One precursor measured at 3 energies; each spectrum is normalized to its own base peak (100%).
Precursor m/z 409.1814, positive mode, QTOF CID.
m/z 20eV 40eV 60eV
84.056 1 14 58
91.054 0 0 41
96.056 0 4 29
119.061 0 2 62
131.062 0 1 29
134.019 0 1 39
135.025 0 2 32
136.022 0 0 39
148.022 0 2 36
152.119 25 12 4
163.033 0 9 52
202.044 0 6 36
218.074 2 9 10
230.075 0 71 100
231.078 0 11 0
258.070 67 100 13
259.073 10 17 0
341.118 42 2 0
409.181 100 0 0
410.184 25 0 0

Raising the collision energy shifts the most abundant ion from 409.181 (C21H25N6OS+) to 230.075 (C12H12N3S+).
adduct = [M+H]+
formula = C21H24N6OS
smiles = O=C(CSc1nc(C2CC2)n(-c2ccccc2)n1)Nc1ccnn1C1CCCC1
